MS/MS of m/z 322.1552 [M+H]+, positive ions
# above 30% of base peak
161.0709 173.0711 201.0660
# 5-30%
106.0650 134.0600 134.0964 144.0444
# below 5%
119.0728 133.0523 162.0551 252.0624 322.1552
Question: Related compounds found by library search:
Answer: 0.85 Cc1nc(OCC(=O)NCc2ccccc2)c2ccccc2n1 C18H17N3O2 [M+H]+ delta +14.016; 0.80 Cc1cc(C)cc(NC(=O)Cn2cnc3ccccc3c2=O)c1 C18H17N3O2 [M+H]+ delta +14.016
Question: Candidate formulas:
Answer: C10H21FN7O2P (+0.3 ppm), C11H21ClFN7O (-0.3 ppm), C12H24F4NO2P (-0.5 ppm), C19H19N3O2 (+0.6 ppm); 17 CHNOPSFCl formulas within 5 ppm
Question: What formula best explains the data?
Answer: C19H19N3O2
Question: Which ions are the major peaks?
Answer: 201.0660 C11H9N2O2+; 173.0711 C10H9N2O+; 161.0709 C9H9N2O+; 144.0444 C9H6NO+; 134.0964 C9H12N+; 134.0600 C8H8NO+; 106.0650 C7H8N+
Question: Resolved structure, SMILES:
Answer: CCc1ccccc1NC(=O)COc1nc(C)nc2ccccc12
Question: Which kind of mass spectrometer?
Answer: Orbitrap ID-X
Question: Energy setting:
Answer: 45% (normalized)
